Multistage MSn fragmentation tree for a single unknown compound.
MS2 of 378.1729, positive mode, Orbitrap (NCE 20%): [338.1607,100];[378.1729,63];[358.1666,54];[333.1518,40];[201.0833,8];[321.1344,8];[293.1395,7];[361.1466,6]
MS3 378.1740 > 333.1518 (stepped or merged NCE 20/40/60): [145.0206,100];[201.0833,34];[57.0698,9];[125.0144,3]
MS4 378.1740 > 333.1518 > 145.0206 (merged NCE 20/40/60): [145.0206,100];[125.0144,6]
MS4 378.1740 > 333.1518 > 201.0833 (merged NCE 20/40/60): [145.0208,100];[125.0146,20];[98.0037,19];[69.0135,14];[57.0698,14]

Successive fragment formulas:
C18H22F2N5O2+ -(CH3NO)-> C17H19F2N4O+ -(C12H16N2)-> C5H3F2N2O+
C18H22F2N5O2+ -(CH3NO)-> C17H19F2N4O+ -(C8H8N2)-> C9H11F2N2O+
{"adduct": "[M+H]+", "formula": "C18H21F2N5O2", "smiles": "CC(C)Cn1ncc(C(=O)Nc2ccc3c(c2)CCN3C(N)=O)c1C(F)F"}
